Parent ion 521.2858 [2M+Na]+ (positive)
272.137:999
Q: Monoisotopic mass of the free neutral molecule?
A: 249.1477
Q: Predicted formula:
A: C13H19N3O2
Q: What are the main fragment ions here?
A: 272.137 C13H19N3NaO2+
Q: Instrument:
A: Bruker timsTOF Pro 2
Q: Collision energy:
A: 20/40/60 eV combined
Q: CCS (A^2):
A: 231.0
